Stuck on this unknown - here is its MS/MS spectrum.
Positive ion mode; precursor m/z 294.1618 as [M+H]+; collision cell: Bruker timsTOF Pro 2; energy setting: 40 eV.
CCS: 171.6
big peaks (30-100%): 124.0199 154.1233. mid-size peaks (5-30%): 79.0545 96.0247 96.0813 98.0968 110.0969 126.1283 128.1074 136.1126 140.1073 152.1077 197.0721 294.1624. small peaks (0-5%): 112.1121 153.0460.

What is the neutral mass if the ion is [M+H]+? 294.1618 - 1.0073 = 293.1545 Da.
Got 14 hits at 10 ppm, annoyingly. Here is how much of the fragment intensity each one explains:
C16H24NO2P +0.2 ppm, 73%
C15H20FN3O2 +1.9 ppm, 98%
C18H19N3O +5.8 ppm, 77%
C10H23N5O3S +8.1 ppm, 98%
No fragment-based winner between C15H20FN3O2 and C10H23N5O3S; C15H20FN3O2 is assigned (+1.9 ppm, RDBE 7).
MS2 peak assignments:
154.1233 C9H16NO+, loss of C6H5FN2O
140.1073 C8H14NO+, loss of C7H7FN2O
136.1126 C9H14N+, loss of C6H7FN2O2
128.1074 C7H14NO+, loss of C8H7FN2O
126.1283 C8H16N+, loss of C7H5FN2O2
124.0199 C6H3FNO+, loss of C9H18N2O
110.0969 C7H12N+, loss of C8H9FN2O2
98.0968 C6H12N+, loss of C9H9FN2O2
96.0813 C6H10N+, loss of C9H11FN2O2
Fragment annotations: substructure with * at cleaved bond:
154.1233 *CC1CN2CCCCC2CO1
140.1073 *C1CN2CCCCC2CO1
128.1074 *CN1CCCCC1CO*
124.0199 *C(=O)c1ccncc1F
What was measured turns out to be O=C(NCC1CN2CCCCC2CO1)c1ccncc1F, i.e. C15H20FN3O2.
